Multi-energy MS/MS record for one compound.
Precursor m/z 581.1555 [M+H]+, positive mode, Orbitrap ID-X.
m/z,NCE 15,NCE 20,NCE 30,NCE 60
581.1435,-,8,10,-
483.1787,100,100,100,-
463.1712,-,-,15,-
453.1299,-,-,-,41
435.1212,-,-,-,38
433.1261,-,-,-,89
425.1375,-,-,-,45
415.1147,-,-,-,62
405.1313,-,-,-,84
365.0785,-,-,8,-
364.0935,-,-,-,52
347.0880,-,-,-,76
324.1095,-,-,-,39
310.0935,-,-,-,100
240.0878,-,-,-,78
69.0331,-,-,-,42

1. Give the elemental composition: C23H26FN6O9P
2. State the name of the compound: Fostamatinib
3. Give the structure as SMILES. COc1cc(Nc2ncc(F)c(Nc3ccc4c(n3)N(COP(=O)(O)O)C(=O)C(C)(C)O4)n2)cc(OC)c1OC
